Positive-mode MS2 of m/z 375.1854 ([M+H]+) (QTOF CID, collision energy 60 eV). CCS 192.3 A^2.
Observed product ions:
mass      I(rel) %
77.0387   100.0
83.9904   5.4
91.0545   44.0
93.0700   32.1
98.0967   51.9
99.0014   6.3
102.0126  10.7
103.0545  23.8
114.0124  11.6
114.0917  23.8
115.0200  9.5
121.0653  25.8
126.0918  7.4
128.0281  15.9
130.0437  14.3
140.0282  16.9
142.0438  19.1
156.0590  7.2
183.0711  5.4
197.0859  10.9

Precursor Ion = C19H27N4O2S+
Fragments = 142.0438 C5H8N3S+; 121.0653 C8H9O+; 114.0917 C6H12NO+; 103.0545 C8H7+; 98.0967 C6H12N+; 93.0700 C7H9+; 91.0545 C7H7+; 77.0387 C6H5+
Formula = C19H26N4O2S
Smiles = n1nc(CN2CCCCCC2=O)n(CC)c1SCCOc1ccccc1
